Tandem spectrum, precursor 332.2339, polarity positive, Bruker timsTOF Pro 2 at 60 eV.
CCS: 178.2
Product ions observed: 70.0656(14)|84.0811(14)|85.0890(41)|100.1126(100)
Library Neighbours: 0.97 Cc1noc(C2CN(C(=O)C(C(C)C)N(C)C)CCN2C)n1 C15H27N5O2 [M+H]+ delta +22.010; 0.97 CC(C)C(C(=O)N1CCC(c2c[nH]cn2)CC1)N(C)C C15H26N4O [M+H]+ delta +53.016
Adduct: [M+H]+
Formula: C19H29N3O2
Fragments: 100.1126 C6H14N+; 85.0890 C5H11N+; 84.0811 C5H10N+; 70.0656 C4H8N+
Smiles: C1(=O)CC(CNC(=O)C(C(C)C)N(C)C)C(c2ccccc2)N1C
